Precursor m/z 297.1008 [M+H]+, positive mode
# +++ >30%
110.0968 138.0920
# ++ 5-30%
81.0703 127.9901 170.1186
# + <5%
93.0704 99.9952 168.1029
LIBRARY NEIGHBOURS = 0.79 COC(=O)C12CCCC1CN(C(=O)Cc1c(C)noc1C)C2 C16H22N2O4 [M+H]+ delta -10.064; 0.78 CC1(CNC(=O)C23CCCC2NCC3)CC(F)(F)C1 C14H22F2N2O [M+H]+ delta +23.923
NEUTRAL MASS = 296.0928
CANDIDATE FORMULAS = C14H17ClN2O3 (+2.5 ppm), C12H19ClF2N2S (+3.3 ppm), C12H13F5N2O (-4.3 ppm), C14H17ClF4 (-6.6 ppm), C14H20Cl2F2 (+8.5 ppm); 42 CHNOPSFCl formulas within 10 ppm
FORMULA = C14H17ClN2O3
FRAGMENTS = 170.1186 C9H16NO2+; 138.0920 C8H12NO+; 127.9901 C5H3ClNO+; 110.0968 C7H12N+; 93.0704 C7H9+; 81.0703 C6H9+
GROUPS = ester, amide, methoxy, pyrrolidine, aryl chloride
SMILES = c1(Cl)c[nH]c(C(=O)N2CC3CCCC3(C(=O)OC)C2)c1
INSTRUMENT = Bruker timsTOF Pro 2
COLLISION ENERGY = 40 eV
CCS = 164.0
